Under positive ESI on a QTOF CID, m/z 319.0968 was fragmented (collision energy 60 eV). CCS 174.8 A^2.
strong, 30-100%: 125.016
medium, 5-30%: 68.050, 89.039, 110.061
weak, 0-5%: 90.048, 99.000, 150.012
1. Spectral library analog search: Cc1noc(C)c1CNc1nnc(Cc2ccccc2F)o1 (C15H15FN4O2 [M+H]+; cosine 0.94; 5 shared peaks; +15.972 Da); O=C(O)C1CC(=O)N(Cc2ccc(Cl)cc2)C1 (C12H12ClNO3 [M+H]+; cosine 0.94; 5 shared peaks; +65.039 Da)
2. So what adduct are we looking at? [M+H]+
3. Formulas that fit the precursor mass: C11H8F2N10 (-2.0 ppm), C14H20Cl2N2O2 (-2.1 ppm), C15H15ClN4O2 (+3.7 ppm), C12H21ClF2O3S (+8.6 ppm); 74 CHNOPSFCl formulas within 10 ppm
4. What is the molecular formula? C15H15ClN4O2
5. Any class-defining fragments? 125.016 = chlorobenzyl
6. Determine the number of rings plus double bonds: 10
7. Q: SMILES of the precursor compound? N(Cc1c(C)noc1C)c1nnc(Cc2ccccc2Cl)o1
